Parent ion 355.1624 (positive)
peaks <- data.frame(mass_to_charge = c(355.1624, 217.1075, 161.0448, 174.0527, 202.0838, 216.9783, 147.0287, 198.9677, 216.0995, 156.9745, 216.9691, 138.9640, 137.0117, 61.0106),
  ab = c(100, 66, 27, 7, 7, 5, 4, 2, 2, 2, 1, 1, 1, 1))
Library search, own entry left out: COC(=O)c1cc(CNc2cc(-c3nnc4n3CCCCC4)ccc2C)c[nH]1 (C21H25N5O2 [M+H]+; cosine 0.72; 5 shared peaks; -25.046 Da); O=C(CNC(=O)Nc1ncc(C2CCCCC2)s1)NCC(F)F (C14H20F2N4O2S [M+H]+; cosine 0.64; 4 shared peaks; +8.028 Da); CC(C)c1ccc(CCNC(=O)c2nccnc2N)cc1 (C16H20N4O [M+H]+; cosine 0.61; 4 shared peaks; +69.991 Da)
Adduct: [M+Na]+
Formula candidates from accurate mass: C18H24N2O4 (-1.3 ppm), C19H25FN2S (+2.8 ppm), C15H25FN2O5 (-4.7 ppm); 20 CHNOPSFCl formulas within 5 ppm
Formula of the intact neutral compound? C18H24N2O4
Which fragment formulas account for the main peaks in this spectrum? 217.1075 C11H16NNaO2+; 174.0527 C8H9NNaO2+; 161.0448 C7H8NNaO2+
SMILES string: c1ccoc1CNC(=O)COc1c(C)n(CCC(C)C)ccc1=O
Instrument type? Orbitrap ID-X, MSn scans merged into one pseudo-MS2
Which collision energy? stepped or merged NCE 20/40/45/60
